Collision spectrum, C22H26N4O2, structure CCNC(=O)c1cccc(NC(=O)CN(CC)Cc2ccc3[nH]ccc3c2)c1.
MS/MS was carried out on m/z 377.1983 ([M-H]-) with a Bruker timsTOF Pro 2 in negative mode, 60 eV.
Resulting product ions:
Tall, > 30 %: 163.088 | Medium, 5–30 %: 92.051 / 248.141 / 177.103 | Short, ≤ 5 %: 101.072 / 102.036
Ion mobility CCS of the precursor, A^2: 187.6
